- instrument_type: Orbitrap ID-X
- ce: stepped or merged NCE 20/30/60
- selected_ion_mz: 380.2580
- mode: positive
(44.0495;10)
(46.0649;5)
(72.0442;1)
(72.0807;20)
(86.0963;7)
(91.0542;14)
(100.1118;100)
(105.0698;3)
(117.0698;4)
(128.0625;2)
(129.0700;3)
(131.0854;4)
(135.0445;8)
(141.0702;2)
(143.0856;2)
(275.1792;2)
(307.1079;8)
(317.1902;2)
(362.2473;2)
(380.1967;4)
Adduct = [M+H-2H2O]+
Formula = C25H37NO4
Groups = amide, alcohol, benzene ring
Smiles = CCNC(=O)CCCC=CCC1C(O)CC(O)C1C=CC(O)CCc1ccccc1
Name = Bimatoprost
